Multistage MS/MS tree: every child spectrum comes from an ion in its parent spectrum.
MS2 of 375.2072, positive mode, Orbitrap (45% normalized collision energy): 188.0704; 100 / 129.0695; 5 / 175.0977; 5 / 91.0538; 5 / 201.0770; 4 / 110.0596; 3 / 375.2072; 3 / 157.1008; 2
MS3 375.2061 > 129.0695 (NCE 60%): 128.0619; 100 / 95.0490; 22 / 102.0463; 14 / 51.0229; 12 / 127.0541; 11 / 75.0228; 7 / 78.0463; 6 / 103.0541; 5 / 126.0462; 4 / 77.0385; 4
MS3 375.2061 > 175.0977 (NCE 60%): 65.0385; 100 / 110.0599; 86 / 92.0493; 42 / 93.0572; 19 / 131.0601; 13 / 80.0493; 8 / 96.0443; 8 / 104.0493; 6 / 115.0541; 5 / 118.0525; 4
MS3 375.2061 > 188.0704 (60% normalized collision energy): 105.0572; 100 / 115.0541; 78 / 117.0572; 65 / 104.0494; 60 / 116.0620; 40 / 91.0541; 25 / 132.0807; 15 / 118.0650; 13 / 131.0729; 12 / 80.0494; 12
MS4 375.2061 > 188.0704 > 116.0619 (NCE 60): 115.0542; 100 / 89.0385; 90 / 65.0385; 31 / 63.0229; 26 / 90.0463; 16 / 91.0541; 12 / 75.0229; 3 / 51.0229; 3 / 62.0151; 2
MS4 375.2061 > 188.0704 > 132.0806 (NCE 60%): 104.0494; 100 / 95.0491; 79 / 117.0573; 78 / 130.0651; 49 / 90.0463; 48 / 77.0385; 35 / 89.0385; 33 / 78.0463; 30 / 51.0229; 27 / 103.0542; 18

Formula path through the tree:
C24H27N2O2+ -(C14H18N2O2)-> C10H9+
C24H27N2O2+ -(C13H17N)-> C11H10NO2+ -(C2H2NO2)-> C9H8+
C24H27N2O2+ -(C13H17N)-> C11H10NO2+ -(C2O2)-> C9H10N+
What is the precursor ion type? [M+H]+. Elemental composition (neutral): C24H26N2O2. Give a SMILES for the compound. O=C1CCCc2cc(C(=O)N3CC(c4ccccc4)C4CCCC43)ccc2N1.
